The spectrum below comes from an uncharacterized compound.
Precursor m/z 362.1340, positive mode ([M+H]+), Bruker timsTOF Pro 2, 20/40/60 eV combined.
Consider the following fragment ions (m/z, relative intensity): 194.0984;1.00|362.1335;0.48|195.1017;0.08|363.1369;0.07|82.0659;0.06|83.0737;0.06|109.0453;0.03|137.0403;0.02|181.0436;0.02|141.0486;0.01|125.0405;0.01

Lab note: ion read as [M+H]+, so M = 362.1340 - 1.0073 = 361.1267 Da.
Of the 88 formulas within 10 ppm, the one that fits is C18H20FN3O2S (+1.9 ppm, RDBE 10).
My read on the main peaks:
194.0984 C11H13FNO+, loss of C7H8N2OS
83.0737 C5H9N+, loss of C13H12FN2O2S
82.0659 C5H8N+, loss of C13H13FN2O2S
Taken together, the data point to O=C(CN1CCC(Oc2cccc(F)c2)C1)Nc1nc2c(s1)CCC2 (C18H20FN3O2S).
